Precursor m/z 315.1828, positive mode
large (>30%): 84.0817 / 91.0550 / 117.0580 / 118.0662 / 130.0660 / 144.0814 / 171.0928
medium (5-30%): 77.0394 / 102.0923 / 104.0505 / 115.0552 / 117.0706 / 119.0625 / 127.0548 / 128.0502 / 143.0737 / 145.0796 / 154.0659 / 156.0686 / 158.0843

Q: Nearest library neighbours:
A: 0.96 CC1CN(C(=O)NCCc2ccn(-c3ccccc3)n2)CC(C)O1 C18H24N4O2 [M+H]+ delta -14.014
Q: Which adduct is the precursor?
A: [M+H]+
Q: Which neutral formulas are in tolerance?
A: C14H23FN4O3 (+0.3 ppm), C17H22N4O2 (+4.0 ppm), C13H27FO7 (+4.6 ppm), C13H28ClFN2O3 (-5.5 ppm), C10H19FN10O (+8.9 ppm); 26 CHNOPSFCl formulas within 10 ppm
Q: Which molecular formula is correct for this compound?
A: C17H22N4O2
Q: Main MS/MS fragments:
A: 171.0928 C11H11N2+; 156.0686 C10H8N2+; 119.0625 C7H7N2+; 84.0817 C5H10N+; 77.0394 C6H5+
Q: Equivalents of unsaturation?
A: 9
Q: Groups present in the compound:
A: alcohol, urea, benzene ring, piperidine, pyrazole
Q: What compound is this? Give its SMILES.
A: O=C(NCCc1ccn(-c2ccccc2)n1)N1CCCC(O)C1
Q: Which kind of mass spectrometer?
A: Bruker timsTOF Pro 2
Q: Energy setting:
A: 60 eV
Q: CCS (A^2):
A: 172.0
